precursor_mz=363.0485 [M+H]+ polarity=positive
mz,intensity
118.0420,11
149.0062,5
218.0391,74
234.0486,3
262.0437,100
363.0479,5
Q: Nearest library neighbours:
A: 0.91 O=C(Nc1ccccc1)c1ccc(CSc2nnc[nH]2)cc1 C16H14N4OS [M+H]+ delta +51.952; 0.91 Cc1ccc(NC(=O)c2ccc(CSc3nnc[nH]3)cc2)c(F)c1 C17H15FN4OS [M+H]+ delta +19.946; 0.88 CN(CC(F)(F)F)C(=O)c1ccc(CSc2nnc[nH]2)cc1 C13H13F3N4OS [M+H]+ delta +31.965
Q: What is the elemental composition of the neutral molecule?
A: C16H12ClFN4OS
Q: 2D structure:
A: O=C(Nc1cc(Cl)ccc1F)c1ccc(CSc2nnc[nH]2)cc1
Q: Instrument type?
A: Bruker timsTOF Pro 2
Q: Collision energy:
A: 20 eV
Q: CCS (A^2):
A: 190.9
